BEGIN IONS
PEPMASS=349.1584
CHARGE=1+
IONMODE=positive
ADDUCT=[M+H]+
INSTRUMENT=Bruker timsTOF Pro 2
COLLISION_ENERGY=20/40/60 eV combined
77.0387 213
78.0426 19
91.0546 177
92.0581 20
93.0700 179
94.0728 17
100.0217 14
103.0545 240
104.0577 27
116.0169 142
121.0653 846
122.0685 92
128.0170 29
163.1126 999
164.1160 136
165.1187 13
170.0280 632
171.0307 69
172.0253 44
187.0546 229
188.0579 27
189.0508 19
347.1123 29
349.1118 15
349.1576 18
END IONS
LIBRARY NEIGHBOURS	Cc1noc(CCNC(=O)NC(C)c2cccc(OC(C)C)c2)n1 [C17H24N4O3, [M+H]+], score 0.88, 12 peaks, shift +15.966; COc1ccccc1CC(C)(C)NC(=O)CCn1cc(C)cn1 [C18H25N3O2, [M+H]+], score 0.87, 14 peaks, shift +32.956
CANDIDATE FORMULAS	C10H26ClFN6O2S (+0.2 ppm), C18H24N2O3S (+1.0 ppm), C10H20N8O6 (+1.6 ppm), C15H28ClF3OS (+2.8 ppm), C9H25ClN6O6 (-3.7 ppm); 67 CHNOPSFCl formulas within 10 ppm
FORMULA	C18H24N2O3S
SMILES	c1c(OC(C)C)cccc1C(C)NC(=O)CCn1c(C)csc1=O
NAME	3-(4-methyl-2-oxo-2,3-dihydro-1,3-thiazol-3-yl)-N-{1-[3-(propan-2-yloxy)phenyl]ethyl}propanamide
